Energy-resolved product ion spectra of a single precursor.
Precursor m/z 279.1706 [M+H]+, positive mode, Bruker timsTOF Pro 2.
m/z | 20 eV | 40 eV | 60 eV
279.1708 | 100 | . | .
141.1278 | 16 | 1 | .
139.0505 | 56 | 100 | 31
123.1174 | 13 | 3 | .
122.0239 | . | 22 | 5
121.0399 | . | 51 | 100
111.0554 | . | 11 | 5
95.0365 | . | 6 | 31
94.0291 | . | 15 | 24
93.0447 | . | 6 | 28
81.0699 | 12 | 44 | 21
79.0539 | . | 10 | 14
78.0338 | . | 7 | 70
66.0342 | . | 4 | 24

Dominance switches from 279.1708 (C15H23N2O3+) to 121.0399 (C6H5N2O+) across the collision energy range.
Note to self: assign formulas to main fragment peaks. 141.1278 C9H17O+, 139.0505 C6H7N2O2+, 123.1174 C9H15+, 122.0239 C6H4NO2+, 121.0399 C6H5N2O+, 111.0554 C5H7N2O+, 95.0365 C5H5NO+, 94.0291 C5H4NO+
Identify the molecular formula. C15H22N2O3
Tentative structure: CC(C)CC1OCCCC1NC(=O)c1cc[nH]c(=O)c1
Common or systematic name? N-[2-(2-methylpropyl)oxan-3-yl]-2-oxo-1,2-dihydropyridine-4-carboxamide
